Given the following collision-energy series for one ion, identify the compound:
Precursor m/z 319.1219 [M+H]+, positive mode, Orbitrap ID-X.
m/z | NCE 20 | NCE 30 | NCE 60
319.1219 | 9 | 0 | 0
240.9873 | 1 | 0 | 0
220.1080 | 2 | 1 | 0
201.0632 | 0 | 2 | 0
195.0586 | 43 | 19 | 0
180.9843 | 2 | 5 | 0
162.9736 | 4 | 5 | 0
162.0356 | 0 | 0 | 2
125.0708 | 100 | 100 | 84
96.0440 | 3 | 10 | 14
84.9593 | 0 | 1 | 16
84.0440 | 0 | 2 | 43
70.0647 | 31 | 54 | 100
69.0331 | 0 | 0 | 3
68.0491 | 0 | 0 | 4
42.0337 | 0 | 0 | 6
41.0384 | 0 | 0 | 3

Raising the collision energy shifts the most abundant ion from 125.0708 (C6H9N2O+) to 70.0647 (C4H8N+).
1. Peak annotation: 195.0586 C9H11N2OS+; 125.0708 C6H9N2O+; 96.0440 C5H6NO+; 84.0440 C4H6NO+; 70.0647 C4H8N+
2. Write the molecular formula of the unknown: C15H18N4O2S
3. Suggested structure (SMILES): Cc1cc(OC2CCN(C(=O)Nc3cccs3)C2)nc(C)n1
